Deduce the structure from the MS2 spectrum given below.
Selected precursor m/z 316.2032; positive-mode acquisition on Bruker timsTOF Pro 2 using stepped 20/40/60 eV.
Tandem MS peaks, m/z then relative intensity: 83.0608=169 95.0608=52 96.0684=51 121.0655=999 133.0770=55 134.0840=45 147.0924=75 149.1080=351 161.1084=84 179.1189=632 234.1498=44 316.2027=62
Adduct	[M+H]+
Neutral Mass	315.1947
Fragments	179.1189 C10H15N2O+; 149.1080 C9H13N2+; 121.0655 C8H9O+
Formula	C18H25N3O2
Smiles	COc1ccc(CNC(c2nccn2C)C2CCOCC2)cc1
